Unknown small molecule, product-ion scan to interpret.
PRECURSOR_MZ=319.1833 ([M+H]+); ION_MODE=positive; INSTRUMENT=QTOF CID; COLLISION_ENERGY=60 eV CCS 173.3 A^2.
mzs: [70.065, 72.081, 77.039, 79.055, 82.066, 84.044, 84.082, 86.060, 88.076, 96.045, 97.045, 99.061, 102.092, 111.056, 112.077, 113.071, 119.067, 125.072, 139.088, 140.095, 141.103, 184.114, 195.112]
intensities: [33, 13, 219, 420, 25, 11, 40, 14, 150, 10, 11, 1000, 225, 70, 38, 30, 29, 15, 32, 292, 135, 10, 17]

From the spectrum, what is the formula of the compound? C15H24F2N2O3. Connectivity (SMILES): COCCN1CCCN(C(=O)C2CCC(F)(F)CC2)CC1=O.
